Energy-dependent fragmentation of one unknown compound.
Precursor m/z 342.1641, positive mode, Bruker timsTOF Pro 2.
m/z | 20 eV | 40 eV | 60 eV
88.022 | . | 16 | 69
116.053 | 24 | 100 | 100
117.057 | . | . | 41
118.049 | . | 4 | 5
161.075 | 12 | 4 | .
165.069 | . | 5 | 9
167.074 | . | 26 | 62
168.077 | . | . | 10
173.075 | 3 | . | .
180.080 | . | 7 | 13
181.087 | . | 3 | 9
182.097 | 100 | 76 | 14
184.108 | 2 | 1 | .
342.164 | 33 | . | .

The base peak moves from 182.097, C13H12N+, at the lowest energy to 116.053, C5H10NS+, at the highest.
Question: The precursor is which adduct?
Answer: [M+H]+
Question: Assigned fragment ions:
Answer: 182.097 C13H12N+, 180.080 C13H10N+, 167.074 C12H9N+, 161.075 C6H13N2OS+, 116.053 C5H10NS+, 88.022 C3H6NS+
Question: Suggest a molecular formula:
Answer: C19H23N3OS
Question: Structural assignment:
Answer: O=C(CN1CCSCC1)N1CC=C(c2c[nH]c3ccccc23)CC1
